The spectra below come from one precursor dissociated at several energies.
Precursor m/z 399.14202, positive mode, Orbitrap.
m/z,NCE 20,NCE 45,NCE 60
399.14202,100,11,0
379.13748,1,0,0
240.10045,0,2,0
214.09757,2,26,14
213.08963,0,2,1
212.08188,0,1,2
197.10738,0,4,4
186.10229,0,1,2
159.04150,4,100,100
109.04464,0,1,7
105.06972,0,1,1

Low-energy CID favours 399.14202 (C21H18F3N4O+), whereas high-energy CID favours 159.04150 (C8H6F3+).
adduct: [M+H]+
fragments: 159.04150 C8H6F3+
formula: C21H17F3N4O
smiles: Cc1ccc(-n2ncc3c(=O)n(Cc4cccc(C(F)(F)F)c4)cnc32)c(C)c1
